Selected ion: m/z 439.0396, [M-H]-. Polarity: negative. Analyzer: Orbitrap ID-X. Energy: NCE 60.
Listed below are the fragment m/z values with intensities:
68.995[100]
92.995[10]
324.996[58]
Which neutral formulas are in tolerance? C21H14Cl2F4N2 (-0.3 ppm), C16H11ClF6N4O2 (-1.4 ppm), C18H10F5N4O2P (+1.6 ppm), C15H12ClF2N8O2P (-2.0 ppm), C15H17ClF3N4O2PS (+4.2 ppm); 185 CHNOPSFCl formulas within 5 ppm. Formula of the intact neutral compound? C16H11ClF6N4O2. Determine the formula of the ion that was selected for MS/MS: C16H10ClF6N4O2-. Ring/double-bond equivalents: 10. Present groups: benzene ring; pyrimidine; trifluoromethyl; aryl chloride. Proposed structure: Cn1c2c(c(=O)n(C)c1=O)C(C(F)(F)F)(C(F)(F)F)N=C(c1ccc(Cl)cc1)N2.
